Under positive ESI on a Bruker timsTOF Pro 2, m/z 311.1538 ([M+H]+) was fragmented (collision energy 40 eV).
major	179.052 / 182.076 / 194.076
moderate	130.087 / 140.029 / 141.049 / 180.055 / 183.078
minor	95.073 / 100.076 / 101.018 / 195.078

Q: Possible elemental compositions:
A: C14H22N4O2S (+0.6 ppm), C14H19F5N2 (-1.0 ppm), C12H27N2O3PS (-4.8 ppm), C16H23ClN2O2 (+5.5 ppm), C21H23Cl (-7.4 ppm); 28 CHNOPSFCl formulas within 10 ppm
Q: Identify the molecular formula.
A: C14H22N4O2S
Q: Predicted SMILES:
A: Cc1nn2c(CN3CCOCC3CO)c(C(C)C)nc2s1
Q: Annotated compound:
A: [(3R)-4-{[2-methyl-6-(propan-2-yl)imidazo[2,1-b][1,3,4]thiadiazol-5-yl]methyl}morpholin-3-yl]methanol
